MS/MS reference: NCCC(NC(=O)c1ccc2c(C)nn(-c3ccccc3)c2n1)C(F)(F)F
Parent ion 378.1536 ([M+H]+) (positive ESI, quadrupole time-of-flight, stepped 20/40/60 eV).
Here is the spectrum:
77.0386: 12 C6H5+ / 98.0214: 7 C2H3F3N+ / 126.0530: 14 C4H7F3N+ / 167.0610: 29 / 181.0768: 12 / 193.0643: 12 / 208.0877: 88 / 235.0982: 7 C14H11N4+ / 236.0843: 10 C14H10N3O+ / 360.1435: 100 C18H17F3N5+ / 361.1330: 55 / 378.1535: 19 C18H19F3N5O+
CCS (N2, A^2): 192.2
